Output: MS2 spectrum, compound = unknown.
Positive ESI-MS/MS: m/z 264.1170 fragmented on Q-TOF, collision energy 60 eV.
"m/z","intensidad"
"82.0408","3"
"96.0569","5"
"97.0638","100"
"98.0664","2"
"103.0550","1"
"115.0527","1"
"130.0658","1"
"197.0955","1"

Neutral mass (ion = [M+H]+): 264.1170 - 1.0073 = 263.1097 Da.
Formula: C13H17N3OS, +1.9 ppm, RDBE 7 (one of 18 candidates at 10 ppm).
Fragment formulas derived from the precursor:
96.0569 C4H6N3+, loss of C9H12OS
82.0408 C3H4N3+, loss of C10H14OS
Which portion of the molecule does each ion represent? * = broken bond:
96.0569 *Cc1nncn1C
82.0408 *c1nncn1C
Result: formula C13H17N3OS, SMILES CC(C)c1ccc(S(=O)Cc2nncn2C)cc1
